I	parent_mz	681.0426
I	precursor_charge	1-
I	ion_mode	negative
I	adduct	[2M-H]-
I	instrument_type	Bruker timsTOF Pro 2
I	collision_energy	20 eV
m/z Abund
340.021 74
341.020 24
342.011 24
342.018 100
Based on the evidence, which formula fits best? C14H16BrNO4. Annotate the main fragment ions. 340.021 C14H15BrNO4-.
